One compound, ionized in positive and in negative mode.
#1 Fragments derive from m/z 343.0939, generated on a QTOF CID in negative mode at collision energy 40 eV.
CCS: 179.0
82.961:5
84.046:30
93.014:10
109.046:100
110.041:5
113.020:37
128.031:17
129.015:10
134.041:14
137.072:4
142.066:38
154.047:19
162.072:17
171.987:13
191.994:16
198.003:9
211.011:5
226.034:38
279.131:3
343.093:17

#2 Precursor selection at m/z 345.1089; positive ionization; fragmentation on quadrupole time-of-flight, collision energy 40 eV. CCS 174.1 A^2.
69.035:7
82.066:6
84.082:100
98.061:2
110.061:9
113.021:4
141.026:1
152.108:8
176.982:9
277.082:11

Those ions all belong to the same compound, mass 344.1012 from 343.0939 as [M-H]-, 344.1016 from 345.1089 as [M+H]+.
FORMULA	C15H18F2N2O3S
FRAGMENTS	from the [M-H]- precursor, 226.034 C10H9FNO2S-, 191.994 C6H4F2NO2S-, 171.987 C6H3FNO2S-, 113.020 C6H3F2-, 84.046 C4H6NO-
NAME	N-(1-cyclopropanecarbonylpiperidin-4-yl)-2,3-difluorobenzene-1-sulfonamide
SMILES	O=C(C1CC1)N1CCC(NS(=O)(=O)c2cccc(F)c2F)CC1
